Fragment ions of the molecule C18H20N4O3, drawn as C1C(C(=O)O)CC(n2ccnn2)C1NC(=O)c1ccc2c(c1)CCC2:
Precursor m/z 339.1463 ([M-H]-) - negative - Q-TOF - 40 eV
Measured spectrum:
Ion m/z | Intensity
:-: | :-:
68.0245 | 8
121.0777 | 3
140.0507 | 4
142.0662 | 34
160.0766 | 100
184.0757 | 8
201.1025 | 12
226.1226 | 3
239.1555 | 14
249.1395 | 3
265.1350 | 19
267.1507 | 7
339.1461 | 5
Collision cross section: 186.6
